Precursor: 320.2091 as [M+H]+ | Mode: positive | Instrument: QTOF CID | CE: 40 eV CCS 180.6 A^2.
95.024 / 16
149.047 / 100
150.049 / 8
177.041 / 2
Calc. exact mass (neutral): 319.2008. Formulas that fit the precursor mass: C13H26FN5O3 (-0.5 ppm), C16H25N5O2 (+3.1 ppm), C11H25F4N5O (+7.2 ppm), C13H29N5O2S (-7.4 ppm), C21H25N3 (-9.5 ppm); 12 CHNOPSFCl formulas within 10 ppm. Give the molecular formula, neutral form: C16H25N5O2. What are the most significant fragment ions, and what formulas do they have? 149.047 C6H5N4O+. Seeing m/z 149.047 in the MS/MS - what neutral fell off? C10H21NO. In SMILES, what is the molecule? CC(C)CC(CC(C)C)NC(=O)Cn1ncn2nccc2c1=O.
